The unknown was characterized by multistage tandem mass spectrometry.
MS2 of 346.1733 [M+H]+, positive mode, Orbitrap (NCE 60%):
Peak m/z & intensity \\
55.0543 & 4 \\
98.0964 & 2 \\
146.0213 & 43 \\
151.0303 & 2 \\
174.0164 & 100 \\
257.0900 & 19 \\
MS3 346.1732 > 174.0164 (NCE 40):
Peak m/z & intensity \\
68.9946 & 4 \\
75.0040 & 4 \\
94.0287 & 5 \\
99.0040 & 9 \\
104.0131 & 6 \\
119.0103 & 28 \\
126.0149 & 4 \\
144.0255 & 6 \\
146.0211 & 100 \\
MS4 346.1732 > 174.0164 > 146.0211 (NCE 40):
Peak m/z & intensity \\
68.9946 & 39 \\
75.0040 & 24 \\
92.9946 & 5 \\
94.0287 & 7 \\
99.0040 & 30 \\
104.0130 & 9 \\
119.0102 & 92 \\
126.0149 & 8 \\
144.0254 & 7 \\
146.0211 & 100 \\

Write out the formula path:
C16H23F3N3O2+ -(C9H20N2O)-> C7H3F3NO+ -(CO)-> C6H3F3N+
FORMULA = C16H22F3N3O2
SMILES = FC(F)(F)c1cnccc1C(=O)N1CCN(CC(C)(C)O)C(C)C1
